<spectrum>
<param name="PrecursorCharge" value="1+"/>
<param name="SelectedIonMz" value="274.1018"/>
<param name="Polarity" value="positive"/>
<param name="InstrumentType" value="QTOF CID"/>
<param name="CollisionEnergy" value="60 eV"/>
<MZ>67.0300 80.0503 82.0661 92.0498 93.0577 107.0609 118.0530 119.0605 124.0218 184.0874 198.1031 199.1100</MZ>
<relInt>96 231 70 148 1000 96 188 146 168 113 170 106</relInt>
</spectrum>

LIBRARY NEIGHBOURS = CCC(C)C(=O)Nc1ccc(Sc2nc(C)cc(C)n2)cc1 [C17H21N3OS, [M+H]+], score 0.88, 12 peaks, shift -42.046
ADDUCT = [M+H]+
NEUTRAL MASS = 273.0936
FORMULA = C14H15N3OS
FRAGMENTS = 124.0218 C6H6NS+, 93.0577 C6H7N+, 92.0498 C6H6N+
RDBE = 9
SMILES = CC(=O)Nc1ccc(Sc2nc(C)cc(C)n2)cc1
